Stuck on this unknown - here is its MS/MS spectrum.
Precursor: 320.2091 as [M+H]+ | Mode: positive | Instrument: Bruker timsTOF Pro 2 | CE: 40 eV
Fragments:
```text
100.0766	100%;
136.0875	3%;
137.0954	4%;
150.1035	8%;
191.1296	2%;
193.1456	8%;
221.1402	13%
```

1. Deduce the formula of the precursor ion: C16H26N5O2+
2. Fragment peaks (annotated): 221.1402 C11H17N4O+, 193.1456 C10H17N4+, 100.0766 C5H10NO+
3. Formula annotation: C16H25N5O2
4. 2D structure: n1c(C)cc(N2CCN(C(=O)CN3CCOCC3)CC2)nc1C
